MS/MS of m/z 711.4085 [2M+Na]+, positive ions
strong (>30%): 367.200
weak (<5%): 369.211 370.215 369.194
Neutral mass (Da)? 344.2100. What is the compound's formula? C20H28N2O3. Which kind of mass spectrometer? Bruker timsTOF Pro 2. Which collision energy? stepped 20/40/60 eV. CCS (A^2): 269.8.
